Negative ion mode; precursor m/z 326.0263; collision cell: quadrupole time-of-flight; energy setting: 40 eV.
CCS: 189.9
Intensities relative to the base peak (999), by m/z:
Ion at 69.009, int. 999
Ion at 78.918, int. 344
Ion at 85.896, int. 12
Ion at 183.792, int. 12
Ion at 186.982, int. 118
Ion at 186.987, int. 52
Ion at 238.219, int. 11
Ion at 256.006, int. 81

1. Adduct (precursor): [M-H]-
2. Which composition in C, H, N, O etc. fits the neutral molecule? C11H14BrN5O2
3. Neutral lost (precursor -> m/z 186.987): C5H5N3O2
4. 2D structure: CC(C)c1n[nH]c(C(=O)NC(C)c2ncon2)c1Br
